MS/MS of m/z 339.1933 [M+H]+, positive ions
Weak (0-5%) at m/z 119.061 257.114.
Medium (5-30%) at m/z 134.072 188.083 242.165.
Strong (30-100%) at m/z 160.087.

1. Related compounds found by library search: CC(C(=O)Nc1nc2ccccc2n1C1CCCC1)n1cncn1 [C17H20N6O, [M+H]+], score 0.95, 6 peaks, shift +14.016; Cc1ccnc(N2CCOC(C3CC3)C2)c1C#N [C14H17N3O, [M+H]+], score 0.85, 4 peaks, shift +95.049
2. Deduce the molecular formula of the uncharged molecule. C18H22N6O
3. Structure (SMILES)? CC(C(=O)Nc1nc2ccccc2n1C1CCCCC1)n1cncn1
4. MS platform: Bruker timsTOF Pro 2
5. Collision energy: 40 eV
6. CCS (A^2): 179.6
